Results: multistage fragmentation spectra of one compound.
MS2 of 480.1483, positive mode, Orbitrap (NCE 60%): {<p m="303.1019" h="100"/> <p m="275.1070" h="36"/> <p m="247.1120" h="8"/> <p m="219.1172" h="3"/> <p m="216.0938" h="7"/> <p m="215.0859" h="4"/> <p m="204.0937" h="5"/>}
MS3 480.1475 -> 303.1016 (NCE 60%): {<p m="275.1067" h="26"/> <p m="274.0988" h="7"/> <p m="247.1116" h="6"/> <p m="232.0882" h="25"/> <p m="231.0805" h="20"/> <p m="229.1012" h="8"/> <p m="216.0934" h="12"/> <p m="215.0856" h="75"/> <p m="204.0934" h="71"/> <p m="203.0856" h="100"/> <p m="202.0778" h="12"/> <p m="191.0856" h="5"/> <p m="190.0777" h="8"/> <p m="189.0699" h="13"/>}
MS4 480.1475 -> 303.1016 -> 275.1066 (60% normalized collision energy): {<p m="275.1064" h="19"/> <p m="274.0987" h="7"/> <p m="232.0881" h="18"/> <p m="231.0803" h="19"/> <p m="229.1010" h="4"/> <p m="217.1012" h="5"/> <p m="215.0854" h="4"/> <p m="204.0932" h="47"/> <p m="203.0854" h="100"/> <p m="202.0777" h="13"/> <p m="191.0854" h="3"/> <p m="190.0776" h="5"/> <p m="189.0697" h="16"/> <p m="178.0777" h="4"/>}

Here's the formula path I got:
C26H26NO6S+ -(C6H11NO3S)-> C20H15O3+ -(CO)-> C19H15O2+
How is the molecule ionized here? [M+H]+
From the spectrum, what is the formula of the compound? C26H25NO6S
What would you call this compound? EiM07-29218
Molecular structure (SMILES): CSCCC(NC(=O)Cc1c(C)c2cc3c(-c4ccc(C)cc4)coc3cc2oc1=O)C(=O)O
